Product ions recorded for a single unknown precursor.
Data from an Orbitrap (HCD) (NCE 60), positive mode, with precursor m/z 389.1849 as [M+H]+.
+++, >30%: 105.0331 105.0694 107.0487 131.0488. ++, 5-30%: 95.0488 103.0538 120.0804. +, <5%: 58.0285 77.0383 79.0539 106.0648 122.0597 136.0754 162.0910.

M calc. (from [M+H]+): 389.1849 - 1.0073 = 388.1776 Da
Candidate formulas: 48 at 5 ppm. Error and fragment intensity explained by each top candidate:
C18H25N6O2P -0.1 ppm, 100%
C19H25ClN6O -0.6 ppm, 100%
C24H24N2O3 -2.8 ppm, 100%
Parsimony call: C24H24N2O3 (-2.8 ppm, RDBE 14) beats C18H25N6O2P, which covers the fragments equally but needs more heteroatom kinds.
The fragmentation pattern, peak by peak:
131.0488 C9H7O+, loss of C15H18N2O2
107.0487 C7H7O+, loss of C17H18N2O2; hydroxybenzyl
105.0694 C8H9+, loss of C16H16N2O3
105.0331 C7H5O+, loss of C17H20N2O2; benzoyl
103.0538 C8H7+, loss of C16H18N2O3
The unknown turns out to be N-[(4-hydroxyphenyl)methyl]-N-methyl-3-phenyl-3-(phenylformamido)propanamide; its formula is C24H24N2O3 and its SMILES is CN(Cc1ccc(O)cc1)C(=O)CC(NC(=O)c1ccccc1)c1ccccc1.
